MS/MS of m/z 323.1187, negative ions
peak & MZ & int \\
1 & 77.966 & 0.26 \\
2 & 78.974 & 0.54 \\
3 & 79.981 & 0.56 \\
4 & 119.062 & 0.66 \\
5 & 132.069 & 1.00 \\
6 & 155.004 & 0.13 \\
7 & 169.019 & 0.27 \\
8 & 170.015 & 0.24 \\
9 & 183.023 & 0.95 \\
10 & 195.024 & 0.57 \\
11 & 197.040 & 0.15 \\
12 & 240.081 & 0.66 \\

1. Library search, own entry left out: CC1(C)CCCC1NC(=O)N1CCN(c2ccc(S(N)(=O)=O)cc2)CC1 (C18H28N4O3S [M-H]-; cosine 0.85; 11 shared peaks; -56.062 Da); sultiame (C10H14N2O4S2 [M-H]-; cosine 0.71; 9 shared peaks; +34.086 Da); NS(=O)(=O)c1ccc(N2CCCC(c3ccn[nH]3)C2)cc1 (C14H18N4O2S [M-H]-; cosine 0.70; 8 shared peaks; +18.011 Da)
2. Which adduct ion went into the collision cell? [M-H]-
3. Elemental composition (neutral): C14H20N4O3S
4. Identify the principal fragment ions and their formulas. 240.081 C10H14N3O2S-; 183.023 C7H7N2O2S-; 119.062 C7H7N2-
5. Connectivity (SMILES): NS(=O)(=O)c1ccc(N2CCN(C(=O)NC3CC3)CC2)cc1
6. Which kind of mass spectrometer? Bruker timsTOF Pro 2
7. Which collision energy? 60 eV
8. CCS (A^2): 192.3
